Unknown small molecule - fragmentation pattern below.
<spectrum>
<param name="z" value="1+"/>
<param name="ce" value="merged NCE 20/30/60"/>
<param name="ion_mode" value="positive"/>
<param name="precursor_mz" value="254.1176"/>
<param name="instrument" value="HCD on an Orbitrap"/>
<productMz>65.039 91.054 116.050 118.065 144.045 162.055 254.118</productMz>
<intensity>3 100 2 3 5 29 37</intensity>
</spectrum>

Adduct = [M+H]+
Neutral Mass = 253.1103
Precursor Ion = C16H16NO2+
Fragments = 162.055 C9H8NO2+, 144.045 C9H6NO+, 91.054 C7H7+
Neutral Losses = C7H8 (toluene) to 162.055
Diagnostic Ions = 91.054 = benzyl/tropylium
Formula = C16H15NO2
Rdbe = 10
Groups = carboxylic acid, tertiary amine, benzene ring
Smiles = O=C(O)c1cccc2c1CN(Cc1ccccc1)C2
